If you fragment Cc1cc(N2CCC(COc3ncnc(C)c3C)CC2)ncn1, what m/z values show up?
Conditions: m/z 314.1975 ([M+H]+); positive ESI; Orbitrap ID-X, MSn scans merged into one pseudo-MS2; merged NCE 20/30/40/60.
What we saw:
41.0386:4[C3H5+] 52.0182:3 66.0337:18 69.0697:4[C5H9+] 70.0650:3[C4H8N+] 79.0540:2[C6H7+] 93.0446:6[C5H5N2+] 110.0711:2[C5H8N3+] 122.0711:33[C6H8N3+] 136.0867:5[C7H10N3+] 162.1025:20[C9H12N3+] 190.1338:100[C11H16N3+] 314.1961:6[C17H24N5O+]
